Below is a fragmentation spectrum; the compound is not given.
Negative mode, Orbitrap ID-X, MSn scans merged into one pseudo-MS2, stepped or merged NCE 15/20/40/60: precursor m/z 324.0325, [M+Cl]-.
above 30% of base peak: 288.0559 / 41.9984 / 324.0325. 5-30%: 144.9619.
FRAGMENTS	288.0559 C13H16Cl2NO2-; 144.9619 C6H3Cl2-; 41.9984 CNO-
NEUTRAL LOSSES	ClH (hydrogen chloride) to 288.0559
FORMULA	C13H17Cl2NO2
RDBE	5
GROUPS	amide, alcohol, benzene ring, aryl chloride
SMILES	CC(C)CC(CO)NC(=O)c1cc(Cl)cc(Cl)c1
